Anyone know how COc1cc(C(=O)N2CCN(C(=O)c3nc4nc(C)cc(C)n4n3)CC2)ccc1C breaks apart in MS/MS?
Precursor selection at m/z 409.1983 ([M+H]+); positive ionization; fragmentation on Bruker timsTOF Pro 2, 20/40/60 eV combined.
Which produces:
(149.0604, 100) = C9H9O2+, (409.1988, 42) = C21H25N6O3+, (91.0546, 25) = C7H7+, (121.0652, 18) = C8H9O+, (77.0393, 5) = C6H5+, (106.0418, 3)
